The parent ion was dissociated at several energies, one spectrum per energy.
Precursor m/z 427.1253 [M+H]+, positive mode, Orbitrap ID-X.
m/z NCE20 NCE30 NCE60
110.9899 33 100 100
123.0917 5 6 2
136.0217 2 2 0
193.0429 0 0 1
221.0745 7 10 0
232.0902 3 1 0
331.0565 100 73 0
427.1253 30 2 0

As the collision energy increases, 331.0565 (C16H15N2O2S2+) gives way to 110.9899 (C5H3OS+) as the dominant ion.
What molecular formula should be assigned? C21H22N4O2S2
What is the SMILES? CCOc1cccc2sc(N(CCn3nc(C)cc3C)C(=O)c3cccs3)nc12
